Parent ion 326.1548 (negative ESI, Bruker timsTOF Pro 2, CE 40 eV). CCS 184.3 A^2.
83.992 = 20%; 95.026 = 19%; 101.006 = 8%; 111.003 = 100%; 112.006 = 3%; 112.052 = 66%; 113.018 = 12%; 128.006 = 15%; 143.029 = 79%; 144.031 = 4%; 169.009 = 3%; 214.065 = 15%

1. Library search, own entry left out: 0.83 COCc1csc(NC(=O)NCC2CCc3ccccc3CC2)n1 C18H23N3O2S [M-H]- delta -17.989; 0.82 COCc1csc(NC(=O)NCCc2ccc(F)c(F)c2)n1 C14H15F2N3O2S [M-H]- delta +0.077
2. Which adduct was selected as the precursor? [M-H]-
3. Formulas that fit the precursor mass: C15H25N3O3S (+1.3 ppm), C14H28Cl2FN3 (-7.2 ppm), C12H29N3O3S2 (-9.0 ppm); 35 CHNOPSFCl formulas within 10 ppm
4. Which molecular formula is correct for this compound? C15H25N3O3S
5. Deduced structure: COCc1csc(NC(=O)N(C)CC2(O)CCCCCC2)n1
